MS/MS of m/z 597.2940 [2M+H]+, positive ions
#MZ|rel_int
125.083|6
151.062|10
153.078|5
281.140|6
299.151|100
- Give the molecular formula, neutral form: C16H18N4O2
- Precursor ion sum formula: C32H37N8O4+
- Assign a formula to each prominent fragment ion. 299.151 C16H19N4O2+, 151.062 C6H7N4O+, 125.083 C5H9N4+
- Functional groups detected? amide; alcohol; benzene ring
- Candidate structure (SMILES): O=C(N1CCn2cnnc2C1)C1(O)CCc2ccccc2C1
- Any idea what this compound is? 2-{5H,6H,7H,8H-[1,2,4]triazolo[4,3-a]pyrazine-7-carbonyl}-1,2,3,4-tetrahydronaphthalen-2-ol
- Instrument: Bruker timsTOF Pro 2
- Which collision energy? stepped 20/40/60 eV
- CCS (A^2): 232.2
